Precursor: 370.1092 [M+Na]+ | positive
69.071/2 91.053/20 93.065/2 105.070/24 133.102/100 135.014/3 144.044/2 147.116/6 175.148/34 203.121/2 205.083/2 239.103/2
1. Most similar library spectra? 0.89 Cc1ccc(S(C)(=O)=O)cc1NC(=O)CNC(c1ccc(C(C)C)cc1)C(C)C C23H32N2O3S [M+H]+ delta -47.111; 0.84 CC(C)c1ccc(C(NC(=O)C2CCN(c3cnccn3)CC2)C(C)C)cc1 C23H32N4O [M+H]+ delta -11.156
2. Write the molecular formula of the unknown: C18H21NO4S
3. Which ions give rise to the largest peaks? 133.102 C10H13+; 105.070 C8H9+; 91.053 C7H7+
4. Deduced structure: CCc1ccc(C(C)NS(=O)(=O)c2ccc3c(c2)OCCO3)cc1
5. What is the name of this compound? N-[1-(4-ethylphenyl)ethyl]-2,3-dihydro-1,4-benzodioxine-6-sulfonamide
6. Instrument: Bruker timsTOF Pro 2
7. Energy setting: 40 eV
8. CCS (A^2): 188.9
